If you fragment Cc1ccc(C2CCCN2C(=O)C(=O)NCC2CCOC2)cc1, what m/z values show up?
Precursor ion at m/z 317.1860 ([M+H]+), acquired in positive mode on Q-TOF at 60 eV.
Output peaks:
mz & rel. int. & Annotation \\
77.039 & 9 & C6H5+ \\
79.054 & 10 & C6H7+ \\
91.054 & 25 & C7H7+ \\
103.055 & 9 & C8H7+ \\
105.070 & 100 & C8H9+ \\
115.054 & 32 & C9H7+ \\
117.070 & 25 & C9H9+ \\
128.063 & 23 & C10H8+ \\
129.070 & 40 & C10H9+ \\
130.078 & 59 & C10H10+ \\
143.087 & 8 & C11H11+ \\
145.101 & 17 & C11H13+ \\
